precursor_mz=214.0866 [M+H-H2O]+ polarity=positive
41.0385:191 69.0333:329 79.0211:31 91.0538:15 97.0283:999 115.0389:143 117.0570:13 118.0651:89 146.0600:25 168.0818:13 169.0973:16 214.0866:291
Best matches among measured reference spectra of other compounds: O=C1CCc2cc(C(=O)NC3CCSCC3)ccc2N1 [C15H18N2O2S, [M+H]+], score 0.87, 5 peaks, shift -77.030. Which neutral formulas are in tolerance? C6H13N7OS (-1.5 ppm), C13H13NO3 (+1.5 ppm), C10H14FNO4 (-3.5 ppm); 6 CHNOPSFCl formulas within 5 ppm. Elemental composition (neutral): C13H13NO3. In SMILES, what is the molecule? O=C(O)C1(C(=O)N2Cc3ccccc3C2)CC1. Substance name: 1-(isoindoline-2-carbonyl)cyclopropanecarboxylic acid. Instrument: Orbitrap ID-X. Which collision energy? merged NCE 20/30/60.
